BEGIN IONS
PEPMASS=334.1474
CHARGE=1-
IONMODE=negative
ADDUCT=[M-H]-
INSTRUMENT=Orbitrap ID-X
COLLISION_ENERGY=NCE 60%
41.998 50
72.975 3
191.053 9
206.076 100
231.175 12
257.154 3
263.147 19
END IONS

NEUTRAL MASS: 335.1555
FORMULA: C18H25NO3S
FRAGMENTS: 263.147 C16H23OS-, 231.175 C16H23O-, 206.076 C12H14OS-, 72.975 C2HOS-, 41.998 CNO-
DIAGNOSTIC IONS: 41.998 = cyanate
SMILES: CC(C)(C)c1cc(CC2SC(=O)NC2=O)cc(C(C)(C)C)c1O
